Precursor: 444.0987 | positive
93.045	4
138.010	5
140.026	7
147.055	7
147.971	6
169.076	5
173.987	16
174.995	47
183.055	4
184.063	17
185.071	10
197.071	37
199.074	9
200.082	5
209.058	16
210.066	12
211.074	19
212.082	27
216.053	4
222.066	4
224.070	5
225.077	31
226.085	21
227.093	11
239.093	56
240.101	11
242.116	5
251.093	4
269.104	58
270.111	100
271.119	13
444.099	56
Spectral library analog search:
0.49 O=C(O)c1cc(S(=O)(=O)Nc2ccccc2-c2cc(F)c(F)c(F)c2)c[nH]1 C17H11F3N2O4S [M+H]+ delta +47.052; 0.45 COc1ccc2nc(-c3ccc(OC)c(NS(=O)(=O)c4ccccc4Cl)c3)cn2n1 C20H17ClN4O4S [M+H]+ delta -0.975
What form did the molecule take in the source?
[M+H]+
Formulas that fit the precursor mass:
C20H19ClN5O3P (0.0 ppm), C21H19Cl2N5O2 (-0.4 ppm), C16H19Cl2F4N5O (+2.6 ppm), C20H23Cl2NO6 (+2.7 ppm); 148 CHNOPSFCl formulas within 5 ppm
Molecular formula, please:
C21H19Cl2N5O2
Identify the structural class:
Indazoles
What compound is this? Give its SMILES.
CC(Oc1ccc2[nH]nc(C=Cc3cnn(CCO)c3)c2c1)c1c(Cl)cncc1Cl
MS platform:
Orbitrap ID-X
Which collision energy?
stepped or merged NCE 20/45/60
